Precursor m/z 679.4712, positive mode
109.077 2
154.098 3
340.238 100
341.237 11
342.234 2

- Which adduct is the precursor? [2M+H]+
- From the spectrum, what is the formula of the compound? C21H29N3O
- What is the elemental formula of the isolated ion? C42H59N6O2+
- Label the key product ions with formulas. 340.238 C21H30N3O+; 154.098 C7H12N3O+
- Proposed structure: Cn1cncc1CCC(=O)NC(CC1CCCCC1)c1ccccc1
- MS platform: Bruker timsTOF Pro 2
- CE: 60 eV
- Collision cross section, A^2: 269.7
